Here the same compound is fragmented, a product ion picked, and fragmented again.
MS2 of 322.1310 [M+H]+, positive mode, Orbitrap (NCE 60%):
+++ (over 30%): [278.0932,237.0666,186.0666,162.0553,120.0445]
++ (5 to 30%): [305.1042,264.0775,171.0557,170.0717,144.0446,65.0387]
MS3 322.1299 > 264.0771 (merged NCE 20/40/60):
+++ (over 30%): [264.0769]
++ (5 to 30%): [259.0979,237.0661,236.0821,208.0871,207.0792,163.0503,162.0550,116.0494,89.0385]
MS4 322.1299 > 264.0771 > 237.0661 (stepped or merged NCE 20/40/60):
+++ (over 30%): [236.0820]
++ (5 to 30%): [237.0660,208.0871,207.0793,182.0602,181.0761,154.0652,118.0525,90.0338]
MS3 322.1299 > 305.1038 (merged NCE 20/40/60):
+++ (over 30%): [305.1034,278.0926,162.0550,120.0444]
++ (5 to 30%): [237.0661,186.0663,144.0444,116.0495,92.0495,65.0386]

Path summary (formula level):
C17H16N5O2+ -(C2H6N2)-> C15H10N3O2+ -(CHN)-> C14H9N2O2+
C17H16N5O2+ -(H3N)-> C17H13N4O2+
Which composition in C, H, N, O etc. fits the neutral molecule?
C17H15N5O2
Proposed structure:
NC(=O)c1ccccc1Nc1ccnc(Nc2cccc(O)c2)n1
